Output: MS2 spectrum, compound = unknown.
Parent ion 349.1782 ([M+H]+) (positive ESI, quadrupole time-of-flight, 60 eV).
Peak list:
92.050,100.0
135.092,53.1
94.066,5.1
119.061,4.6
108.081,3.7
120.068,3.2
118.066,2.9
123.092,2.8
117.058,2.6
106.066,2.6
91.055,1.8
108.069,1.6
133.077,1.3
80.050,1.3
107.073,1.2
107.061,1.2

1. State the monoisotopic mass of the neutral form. 348.1699
2. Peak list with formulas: 135.092 C8H11N2+; 120.068 C7H8N2+; 119.061 C7H7N2+; 94.066 C6H8N+; 92.050 C6H6N+
3. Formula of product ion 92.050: C6H6N+
4. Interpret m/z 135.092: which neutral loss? C11H10N4O
5. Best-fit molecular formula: C19H20N6O
6. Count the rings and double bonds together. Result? 13
7. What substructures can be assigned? amide; aniline nitrogen; benzene ring; pyridine
8. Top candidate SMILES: CN(C)c1ncccc1CNc1ccc(C(=O)Nc2ccccc2)nn1
